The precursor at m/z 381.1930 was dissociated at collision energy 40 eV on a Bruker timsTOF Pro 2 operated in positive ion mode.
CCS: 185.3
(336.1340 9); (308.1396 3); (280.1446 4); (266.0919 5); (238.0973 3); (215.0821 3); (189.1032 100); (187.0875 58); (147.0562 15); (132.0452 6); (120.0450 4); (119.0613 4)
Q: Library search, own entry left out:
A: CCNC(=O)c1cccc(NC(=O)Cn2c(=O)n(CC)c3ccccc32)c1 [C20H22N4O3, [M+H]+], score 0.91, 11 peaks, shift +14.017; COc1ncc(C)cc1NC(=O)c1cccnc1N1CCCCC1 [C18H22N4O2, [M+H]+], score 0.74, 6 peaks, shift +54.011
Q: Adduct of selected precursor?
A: [M+H]+
Q: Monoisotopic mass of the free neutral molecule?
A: 380.1848
Q: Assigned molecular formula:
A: C21H24N4O3
Q: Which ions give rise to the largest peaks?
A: 336.1340 C19H18N3O3+; 189.1032 C11H13N2O+; 187.0875 C11H11N2O+; 147.0562 C8H7N2O+; 132.0452 C8H6NO+
Q: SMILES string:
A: CCCn1c(=O)n(CC(=O)Nc2cccc(C(=O)N(C)C)c2)c2ccccc21
